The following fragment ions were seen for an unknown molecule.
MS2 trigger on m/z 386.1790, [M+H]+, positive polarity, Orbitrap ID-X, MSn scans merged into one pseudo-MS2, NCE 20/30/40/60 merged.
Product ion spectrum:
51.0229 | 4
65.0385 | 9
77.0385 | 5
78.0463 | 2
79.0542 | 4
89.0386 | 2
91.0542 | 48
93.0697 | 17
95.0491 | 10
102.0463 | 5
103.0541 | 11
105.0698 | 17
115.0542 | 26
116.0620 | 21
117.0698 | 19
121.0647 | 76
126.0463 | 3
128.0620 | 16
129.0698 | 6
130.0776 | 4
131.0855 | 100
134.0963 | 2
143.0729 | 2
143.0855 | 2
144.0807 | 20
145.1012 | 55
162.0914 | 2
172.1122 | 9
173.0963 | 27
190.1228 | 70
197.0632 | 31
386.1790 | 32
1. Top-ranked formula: C22H27NO3S
2. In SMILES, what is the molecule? CCS(=O)(=O)c1ccc(C(C)NC(=O)C2(c3cccc(C)c3)CCC2)cc1
